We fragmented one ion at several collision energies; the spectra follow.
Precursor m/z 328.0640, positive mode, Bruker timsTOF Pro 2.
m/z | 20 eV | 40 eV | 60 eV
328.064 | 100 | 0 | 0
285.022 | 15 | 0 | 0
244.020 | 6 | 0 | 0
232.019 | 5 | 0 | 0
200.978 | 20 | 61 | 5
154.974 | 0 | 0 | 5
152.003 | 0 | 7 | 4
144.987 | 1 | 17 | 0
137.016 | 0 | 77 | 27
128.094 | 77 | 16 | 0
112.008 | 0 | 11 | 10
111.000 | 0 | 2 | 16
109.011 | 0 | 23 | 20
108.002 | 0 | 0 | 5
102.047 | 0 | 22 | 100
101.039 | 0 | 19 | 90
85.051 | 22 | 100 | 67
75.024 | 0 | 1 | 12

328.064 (C12H15ClN5O2S+) is most intense at low collision energy but is overtaken by 102.047 (C8H6+) at high collision energy.
What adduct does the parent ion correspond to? [M+H]+
MS2 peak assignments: 200.978 C8H6ClO2S+; 144.987 C6H6ClS+; 137.016 C8H6Cl+; 128.094 C4H10N5+; 112.008 C6H5Cl+; 109.011 C6H5S+; 102.047 C8H6+; 101.039 C8H5+
Provide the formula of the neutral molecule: C12H14ClN5O2S
Enter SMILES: CN(Cc1nnn(C)n1)C1CS(=O)(=O)c2ccc(Cl)cc21
